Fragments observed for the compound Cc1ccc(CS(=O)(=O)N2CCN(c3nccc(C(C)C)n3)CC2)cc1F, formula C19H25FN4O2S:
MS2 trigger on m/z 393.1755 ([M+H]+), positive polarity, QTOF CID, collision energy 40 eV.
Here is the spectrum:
Peak m/z    Height [%]  label
77.039      3
103.055     5
123.061     100         C8H8F+
138.103     6
164.119     7
205.146     8
Collision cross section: 190.6
